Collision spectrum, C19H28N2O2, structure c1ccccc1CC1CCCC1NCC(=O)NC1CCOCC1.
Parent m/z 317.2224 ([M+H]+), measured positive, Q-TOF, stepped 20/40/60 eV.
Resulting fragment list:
high:
91.054 [C7H7+],317.223 [C19H29N2O2+],159.114 [C7H15N2O2+]
mid:
102.092 [C5H12NO+],188.144 [C13H18N+],85.065 [C5H9O+],81.070 [C6H9+],117.070 [C9H9+]
low:
87.055 [C3H7N2O+],115.055 [C9H7+],67.054 [C5H7+],129.070 [C10H9+]
CCS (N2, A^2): 182.7
